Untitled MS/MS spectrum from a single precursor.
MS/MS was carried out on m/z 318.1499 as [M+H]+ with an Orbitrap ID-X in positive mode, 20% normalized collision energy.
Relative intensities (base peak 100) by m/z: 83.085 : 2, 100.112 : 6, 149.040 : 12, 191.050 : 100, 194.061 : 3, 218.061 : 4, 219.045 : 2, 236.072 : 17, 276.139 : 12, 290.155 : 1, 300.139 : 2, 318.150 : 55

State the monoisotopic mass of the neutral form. 317.1427
What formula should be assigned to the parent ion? C18H21FNO3+
Top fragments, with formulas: 276.139 C16H19FNO2+; 236.072 C12H11FNO3+; 191.050 C11H8FO2+
Formula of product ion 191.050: C11H8FO2+
Which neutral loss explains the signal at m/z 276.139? C2H2O
Based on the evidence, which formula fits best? C18H20FNO3
How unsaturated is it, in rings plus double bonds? 9
What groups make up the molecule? lactam; ketone; benzene ring; aryl fluoride
Structural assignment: Fc1ccc(C2C(C(C)=O)=C(O)C(=O)N2C2CCCCC2)cc1
